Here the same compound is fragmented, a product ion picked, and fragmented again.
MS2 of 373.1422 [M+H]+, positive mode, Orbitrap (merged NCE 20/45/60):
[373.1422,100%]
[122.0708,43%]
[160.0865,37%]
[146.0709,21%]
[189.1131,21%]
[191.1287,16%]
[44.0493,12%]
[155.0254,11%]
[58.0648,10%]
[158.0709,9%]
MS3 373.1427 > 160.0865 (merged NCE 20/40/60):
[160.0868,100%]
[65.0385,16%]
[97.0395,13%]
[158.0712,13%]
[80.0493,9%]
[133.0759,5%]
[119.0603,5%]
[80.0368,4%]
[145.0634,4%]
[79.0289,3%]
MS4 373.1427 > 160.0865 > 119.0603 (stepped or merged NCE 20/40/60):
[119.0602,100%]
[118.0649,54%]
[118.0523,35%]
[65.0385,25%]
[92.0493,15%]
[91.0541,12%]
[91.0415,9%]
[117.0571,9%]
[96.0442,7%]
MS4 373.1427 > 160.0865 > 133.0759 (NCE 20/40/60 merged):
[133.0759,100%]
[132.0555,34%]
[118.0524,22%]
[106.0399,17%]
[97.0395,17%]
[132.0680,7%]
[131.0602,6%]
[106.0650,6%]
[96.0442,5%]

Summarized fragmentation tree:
C19H22ClN4O2+ -(C10H12ClNO2)-> C9H10N3+ -(C2H3N)-> C7H7N2+
C19H22ClN4O2+ -(C10H12ClNO2)-> C9H10N3+ -(CHN)-> C8H9N2+
Elemental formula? C19H21ClN4O2. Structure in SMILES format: Cc1cc(OCC(=O)N2CC3CN(c4ncccn4)CC3C2)ccc1Cl.
